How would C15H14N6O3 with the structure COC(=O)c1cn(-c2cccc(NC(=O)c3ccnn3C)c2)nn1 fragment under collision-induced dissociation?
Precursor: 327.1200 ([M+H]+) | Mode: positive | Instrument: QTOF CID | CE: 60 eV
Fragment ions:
# Ion m/z	RelativeIntensity
83.0610	0.099
102.0344	0.190
109.0401	1.000
114.0342	0.046
117.0448	0.037
129.0453	0.128
130.0338	0.196
157.0401	0.231
CCS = 183.8
